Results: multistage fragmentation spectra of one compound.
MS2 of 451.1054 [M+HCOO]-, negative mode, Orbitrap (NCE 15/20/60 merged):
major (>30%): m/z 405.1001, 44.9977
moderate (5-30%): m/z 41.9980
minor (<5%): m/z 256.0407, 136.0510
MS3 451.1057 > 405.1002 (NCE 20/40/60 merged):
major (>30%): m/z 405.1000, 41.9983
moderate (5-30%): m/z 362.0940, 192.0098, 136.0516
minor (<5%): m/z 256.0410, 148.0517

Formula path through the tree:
C20H18F3N4O3S- -(CH2O2)-> C19H16F3N4OS-
Q: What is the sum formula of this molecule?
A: C19H17F3N4OS
Q: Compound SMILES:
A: NC(=O)c1cnccc1N1CCC(c2nc3cc(C(F)(F)F)ccc3s2)CC1
